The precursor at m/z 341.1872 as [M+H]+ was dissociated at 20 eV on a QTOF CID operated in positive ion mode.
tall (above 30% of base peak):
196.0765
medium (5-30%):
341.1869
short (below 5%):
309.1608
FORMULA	C20H24N2O3
GROUPS	amide, methoxy, benzene ring, pyridine, pyrrolidine
SMILES	COCC1CC(OC)CN1C(=O)c1cccc(-c2ccccn2)c1C
